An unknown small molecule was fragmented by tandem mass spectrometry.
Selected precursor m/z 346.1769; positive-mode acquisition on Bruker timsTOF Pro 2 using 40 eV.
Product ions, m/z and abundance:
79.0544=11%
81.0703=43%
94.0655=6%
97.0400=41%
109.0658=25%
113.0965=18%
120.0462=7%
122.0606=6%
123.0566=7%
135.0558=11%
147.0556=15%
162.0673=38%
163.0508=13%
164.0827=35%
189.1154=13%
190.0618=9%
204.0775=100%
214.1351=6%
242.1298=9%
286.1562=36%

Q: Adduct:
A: [M+H]+
Q: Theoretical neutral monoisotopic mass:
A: 345.1689
Q: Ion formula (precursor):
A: C18H24N3O4+
Q: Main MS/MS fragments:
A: 204.0775 C10H10N3O2+; 97.0400 C4H5N2O+; 81.0703 C6H9+
Q: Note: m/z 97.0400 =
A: C4H5N2O+
Q: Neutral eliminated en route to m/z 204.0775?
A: C8H14O2
Q: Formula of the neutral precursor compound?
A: C18H23N3O4
Q: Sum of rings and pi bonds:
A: 9
Q: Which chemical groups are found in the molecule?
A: amide, methoxy, benzene ring
Q: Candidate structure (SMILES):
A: O=C(Nc1ccc(OCc2noc(C)n2)cc1)C1(OC)CCCCC1
